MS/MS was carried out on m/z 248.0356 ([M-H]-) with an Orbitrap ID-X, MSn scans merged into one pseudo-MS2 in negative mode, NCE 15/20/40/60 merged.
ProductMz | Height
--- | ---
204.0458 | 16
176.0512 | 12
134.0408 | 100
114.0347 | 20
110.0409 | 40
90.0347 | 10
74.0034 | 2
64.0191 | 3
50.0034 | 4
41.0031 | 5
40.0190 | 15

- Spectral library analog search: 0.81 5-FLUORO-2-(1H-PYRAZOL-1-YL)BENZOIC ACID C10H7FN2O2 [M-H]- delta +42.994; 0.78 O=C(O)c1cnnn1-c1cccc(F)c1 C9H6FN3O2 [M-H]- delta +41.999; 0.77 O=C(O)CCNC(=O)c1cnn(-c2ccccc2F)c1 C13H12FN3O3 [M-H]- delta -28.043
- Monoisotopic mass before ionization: 249.0437
- Neutral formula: C12H8FNO4
- IHD? 9
- Predicted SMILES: O=C(O)c1coc(C(=O)Nc2cccc(F)c2)c1
- Compound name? 5-[(3-fluorophenyl)carbamoyl]furan-3-carboxylic acid
